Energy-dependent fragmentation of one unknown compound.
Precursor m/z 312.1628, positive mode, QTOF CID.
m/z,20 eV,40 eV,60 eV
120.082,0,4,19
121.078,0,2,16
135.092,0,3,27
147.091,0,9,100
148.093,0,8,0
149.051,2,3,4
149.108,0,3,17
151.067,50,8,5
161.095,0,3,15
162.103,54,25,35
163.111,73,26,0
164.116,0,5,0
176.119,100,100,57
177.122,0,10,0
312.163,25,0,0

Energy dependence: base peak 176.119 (C10H14N3+) at low CE -> 147.091 (C9H11N2+) at high CE.
ADDUCT	[M+H]+
FRAGMENTS	176.119 C10H14N3+; 163.111 C9H13N3+; 162.103 C9H12N3+; 161.095 C9H11N3+; 151.067 C8H8FN2+; 149.108 C9H13N2+; 147.091 C9H11N2+; 135.092 C8H11N2+
FORMULA	C17H18FN5
SMILES	CCc1ncc2c(n1)CN(Cc1nc3c(F)cccc3[nH]1)CC2
